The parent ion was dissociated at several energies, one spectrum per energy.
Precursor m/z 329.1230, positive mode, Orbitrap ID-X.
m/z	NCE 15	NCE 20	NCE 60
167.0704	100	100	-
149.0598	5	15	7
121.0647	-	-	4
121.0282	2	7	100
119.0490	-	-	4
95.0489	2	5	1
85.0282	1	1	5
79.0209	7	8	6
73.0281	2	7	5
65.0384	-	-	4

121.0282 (C7H5O2+) becomes the base peak at high energy, while 167.0704 (C9H11O3+) holds that role at low energy.
- Determine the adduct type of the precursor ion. [M+H]+
- MolecularFormula: C15H20O8
- Compound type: Lipids and lipid-like molecules > Fatty Acyls > Fatty acyl glycosides
- Structure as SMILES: O=C(CCOC1OC(CO)C(O)C(O)C1O)c1ccc(O)cc1
- Taxonomic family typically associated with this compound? Pinaceae
